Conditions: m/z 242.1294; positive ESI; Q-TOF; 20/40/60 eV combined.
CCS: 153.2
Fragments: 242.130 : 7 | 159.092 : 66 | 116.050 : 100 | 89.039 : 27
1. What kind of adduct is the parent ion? [M+H]+
2. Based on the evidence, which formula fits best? C14H15N3O
3. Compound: 2-({methyl[(5-methyl-1,2-oxazol-3-yl)methyl]amino}methyl)benzonitrile
4. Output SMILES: Cc1cc(CN(C)Cc2ccccc2C#N)no1
